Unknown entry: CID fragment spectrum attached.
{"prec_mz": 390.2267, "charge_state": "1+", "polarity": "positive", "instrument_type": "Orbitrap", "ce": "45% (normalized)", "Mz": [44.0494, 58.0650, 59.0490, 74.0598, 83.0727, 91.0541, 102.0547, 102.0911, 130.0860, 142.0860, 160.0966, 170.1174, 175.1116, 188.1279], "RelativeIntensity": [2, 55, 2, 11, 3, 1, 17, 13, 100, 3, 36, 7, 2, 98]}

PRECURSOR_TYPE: [M]+
Precursor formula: C22H32NO5+
Looking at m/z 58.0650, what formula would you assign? C3H8N+
Give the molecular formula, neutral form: C22H32NO5+
Functional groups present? ester, alcohol, quaternary ammonium, benzene ring, pyrrolidine
Deduced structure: CCOC(=O)C[N+]1(C)CCC(OC(=O)C(O)(c2ccccc2)C2CCCC2)C1
Identify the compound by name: Sofpironium
